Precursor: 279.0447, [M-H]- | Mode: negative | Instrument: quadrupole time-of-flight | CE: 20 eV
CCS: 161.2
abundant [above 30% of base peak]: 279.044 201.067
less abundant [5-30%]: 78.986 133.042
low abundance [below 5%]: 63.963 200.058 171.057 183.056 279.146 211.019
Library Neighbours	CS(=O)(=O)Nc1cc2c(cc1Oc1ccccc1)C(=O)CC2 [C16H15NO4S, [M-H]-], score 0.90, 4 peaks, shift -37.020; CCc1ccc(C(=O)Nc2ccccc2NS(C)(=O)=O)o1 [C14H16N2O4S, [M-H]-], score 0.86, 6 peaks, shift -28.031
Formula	C12H12N2O4S
Precursor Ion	C12H11N2O4S-
Fragments	201.067 C11H9N2O2-; 133.042 C7H5N2O-; 78.986 CH3O2S-
Smiles	CS(=O)(=O)Nc1ccccc1NC(=O)c1ccco1
